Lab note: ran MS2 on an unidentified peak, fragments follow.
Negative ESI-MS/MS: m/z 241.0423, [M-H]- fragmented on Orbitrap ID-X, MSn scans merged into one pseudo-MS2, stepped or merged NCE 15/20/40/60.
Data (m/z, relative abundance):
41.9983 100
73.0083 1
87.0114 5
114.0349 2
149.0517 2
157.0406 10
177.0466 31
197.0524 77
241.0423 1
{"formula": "C10H8F2N2O3", "smiles": "O=C(O)c1cc(N2CCNC2=O)c(F)cc1F", "name": "2,4-difluoro-5-(2-oxoimidazolidin-1-yl)benzoic acid"}
